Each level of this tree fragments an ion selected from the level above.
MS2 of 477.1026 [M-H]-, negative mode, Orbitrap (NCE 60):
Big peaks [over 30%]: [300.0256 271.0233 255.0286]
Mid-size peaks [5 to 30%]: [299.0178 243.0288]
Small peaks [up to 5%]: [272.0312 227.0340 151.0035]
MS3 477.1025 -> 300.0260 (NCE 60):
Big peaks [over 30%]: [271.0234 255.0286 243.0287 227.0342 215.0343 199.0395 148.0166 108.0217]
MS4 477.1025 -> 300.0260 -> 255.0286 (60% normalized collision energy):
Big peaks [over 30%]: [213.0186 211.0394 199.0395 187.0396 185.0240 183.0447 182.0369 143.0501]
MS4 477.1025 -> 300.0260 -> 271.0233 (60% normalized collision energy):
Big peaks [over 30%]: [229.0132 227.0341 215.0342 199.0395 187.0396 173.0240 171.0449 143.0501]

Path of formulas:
C22H21O12- -(C7H13O5)-> C15H8O7- -(CHO2)-> C14H7O5-
C22H21O12- -(C7H13O5)-> C15H8O7- -(CHO)-> C14H7O6-
FORMULA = C22H22O12
CLASS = Flavonoids / Flavonoid glycosides
SMILES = COc1c(-c2ccc(O)c(OC3OC(CO)C(O)C(O)C3O)c2)oc2cc(O)cc(O)c2c1=O
